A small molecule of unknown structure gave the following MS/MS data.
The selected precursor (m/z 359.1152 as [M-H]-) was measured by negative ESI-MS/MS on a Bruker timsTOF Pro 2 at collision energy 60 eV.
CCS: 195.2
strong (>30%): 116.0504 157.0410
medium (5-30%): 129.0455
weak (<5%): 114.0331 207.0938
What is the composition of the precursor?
C20H15N4O3-
Which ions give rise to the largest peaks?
157.0410 C9H5N2O-, 129.0455 C8H5N2-, 116.0504 C8H6N-
Peak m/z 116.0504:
C8H6N-
Which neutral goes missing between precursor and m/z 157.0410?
C11H10N2O2
Proposed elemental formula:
C20H16N4O3
Hydrogen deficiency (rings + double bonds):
15
SMILES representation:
COC(=O)c1cc(C(=O)Nc2ccc3[nH]ccc3c2)n(-c2ccccc2)n1
